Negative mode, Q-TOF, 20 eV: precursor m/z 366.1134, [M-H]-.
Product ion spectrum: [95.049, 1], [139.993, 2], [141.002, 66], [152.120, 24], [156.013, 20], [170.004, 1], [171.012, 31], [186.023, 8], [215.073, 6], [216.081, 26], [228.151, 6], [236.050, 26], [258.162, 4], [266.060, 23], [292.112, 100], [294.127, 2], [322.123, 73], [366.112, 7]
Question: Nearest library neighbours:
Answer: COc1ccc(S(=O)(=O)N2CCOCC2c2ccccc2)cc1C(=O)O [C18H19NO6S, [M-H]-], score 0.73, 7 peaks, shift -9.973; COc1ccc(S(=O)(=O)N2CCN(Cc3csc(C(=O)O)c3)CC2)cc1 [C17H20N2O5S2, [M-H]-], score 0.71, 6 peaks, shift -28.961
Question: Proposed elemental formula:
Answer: C16H21N3O5S
Question: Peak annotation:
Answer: 322.123 C15H20N3O3S-; 292.112 C14H18N3O2S-; 141.002 C6H5O2S-
Question: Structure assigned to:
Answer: 5-{[1-(butan-2-yl)-5-methyl-1H-pyrazol-3-yl]sulfamoyl}-2-methoxybenzoic acid
Question: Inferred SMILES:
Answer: Cc1cc(NS(=O)(=O)c2ccc(OC)c(C(=O)O)c2)nn1C(C)CC
